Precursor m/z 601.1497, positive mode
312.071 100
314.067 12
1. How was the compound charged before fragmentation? [2M+Na]+
2. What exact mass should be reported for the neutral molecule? 289.0806
3. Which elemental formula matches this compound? C12H19NO3S2
4. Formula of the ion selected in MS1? C24H38N2NaO6S4+
5. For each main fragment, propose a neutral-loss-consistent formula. 312.071 C12H19NNaO3S2+
6. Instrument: Bruker timsTOF Pro 2
7. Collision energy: stepped 20/40/60 eV
8. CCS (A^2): 241.1
